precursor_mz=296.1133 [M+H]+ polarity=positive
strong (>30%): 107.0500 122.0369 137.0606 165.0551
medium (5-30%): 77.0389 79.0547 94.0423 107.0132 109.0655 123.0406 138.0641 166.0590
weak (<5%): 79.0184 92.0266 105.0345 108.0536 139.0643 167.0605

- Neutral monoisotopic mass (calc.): 295.1056
- State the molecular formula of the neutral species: C14H17NO6
- Determine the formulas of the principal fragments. 165.0551 C9H9O3+; 137.0606 C8H9O2+; 122.0369 C7H6O2+
- Substructure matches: carboxylic acid, amide, methoxy, benzene ring, morpholine
- Molecular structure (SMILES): C(=O)(c1cc(OC)cc(OC)c1)N1CCOC(C(=O)O)C1
- Putative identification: 4-(3,5-dimethoxybenzoyl)morpholine-2-carboxylic acid
- MS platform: Bruker timsTOF Pro 2
- Collision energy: 40 eV
- CCS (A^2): 165.8
